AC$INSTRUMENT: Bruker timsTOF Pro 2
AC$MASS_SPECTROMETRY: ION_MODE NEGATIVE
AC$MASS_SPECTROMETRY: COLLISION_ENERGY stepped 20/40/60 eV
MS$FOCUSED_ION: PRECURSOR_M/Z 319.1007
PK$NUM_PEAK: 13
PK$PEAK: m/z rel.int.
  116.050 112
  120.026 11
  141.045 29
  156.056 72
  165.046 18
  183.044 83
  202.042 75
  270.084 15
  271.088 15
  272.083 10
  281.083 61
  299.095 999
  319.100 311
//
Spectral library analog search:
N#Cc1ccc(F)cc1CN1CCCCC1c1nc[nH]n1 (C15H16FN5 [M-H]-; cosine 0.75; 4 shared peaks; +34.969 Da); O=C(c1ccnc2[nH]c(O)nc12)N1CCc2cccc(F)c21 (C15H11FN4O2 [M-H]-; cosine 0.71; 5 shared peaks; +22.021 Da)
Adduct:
[M-H]-
What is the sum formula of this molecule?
C18H13FN4O
Top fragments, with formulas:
299.095 C18H11N4O-, 202.042 C10H5FN3O-, 183.044 C10H5N3O-, 156.056 C9H6N3-, 116.050 C8H6N-
Structural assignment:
c1(-c2ccccc2F)[nH]ncc1NC(=O)c1cccc(C#N)c1C
